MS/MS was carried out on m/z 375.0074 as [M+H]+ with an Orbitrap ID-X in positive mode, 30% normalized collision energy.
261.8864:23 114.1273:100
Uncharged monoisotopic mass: 373.9993
Provide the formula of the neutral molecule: C14H20Br2N2
Fragment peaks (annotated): 261.8864 C7H6Br2N+; 114.1273 C7H16N+
Report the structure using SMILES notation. CN(Cc1cc(Br)cc(Br)c1N)C1CCCCC1
Which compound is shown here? bromhexine
